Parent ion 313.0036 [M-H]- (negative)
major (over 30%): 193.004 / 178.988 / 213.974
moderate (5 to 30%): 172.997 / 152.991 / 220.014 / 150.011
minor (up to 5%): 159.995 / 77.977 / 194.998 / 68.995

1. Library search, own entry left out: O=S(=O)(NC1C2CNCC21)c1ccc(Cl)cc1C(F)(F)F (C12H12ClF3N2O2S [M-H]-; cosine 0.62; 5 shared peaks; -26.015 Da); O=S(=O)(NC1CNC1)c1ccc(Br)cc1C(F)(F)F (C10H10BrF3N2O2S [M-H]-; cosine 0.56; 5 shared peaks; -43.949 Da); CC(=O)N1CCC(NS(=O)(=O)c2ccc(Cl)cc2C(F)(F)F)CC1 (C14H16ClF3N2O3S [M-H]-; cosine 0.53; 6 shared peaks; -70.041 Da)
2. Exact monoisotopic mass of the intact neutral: 314.0104
3. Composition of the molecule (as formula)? C10H10ClF3N2O2S
4. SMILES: O=S(=O)(NC1CNC1)c1ccc(Cl)cc1C(F)(F)F
5. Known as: N-(azetidin-3-yl)-4-chloro-2-(trifluoromethyl)benzene-1-sulfonamide
6. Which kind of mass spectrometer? Bruker timsTOF Pro 2
7. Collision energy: 40 eV
8. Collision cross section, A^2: 167.9
